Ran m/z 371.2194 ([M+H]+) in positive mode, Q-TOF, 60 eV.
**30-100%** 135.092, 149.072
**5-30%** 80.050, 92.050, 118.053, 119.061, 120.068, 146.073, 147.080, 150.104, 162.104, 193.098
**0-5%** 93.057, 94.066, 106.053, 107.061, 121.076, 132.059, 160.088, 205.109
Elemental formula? C19H26N6O2. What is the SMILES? CC1Cc2c(C(=O)N3CCc4nc(N(C)C)ncc4C3)nn(C)c2C(C)O1.
